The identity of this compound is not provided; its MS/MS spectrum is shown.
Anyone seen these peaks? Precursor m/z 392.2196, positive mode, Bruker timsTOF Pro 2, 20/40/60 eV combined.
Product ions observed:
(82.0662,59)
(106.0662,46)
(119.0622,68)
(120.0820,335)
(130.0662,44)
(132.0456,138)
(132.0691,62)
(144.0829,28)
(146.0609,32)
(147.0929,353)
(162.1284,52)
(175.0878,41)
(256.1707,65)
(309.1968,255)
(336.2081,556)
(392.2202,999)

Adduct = [M+H]+
Formula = C21H25N7O
Groups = amide, benzene ring, piperidine
Smiles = O=C(C1CCN(c2ccc3nnnn3n2)CC1)N1CCCCCc2ccccc21
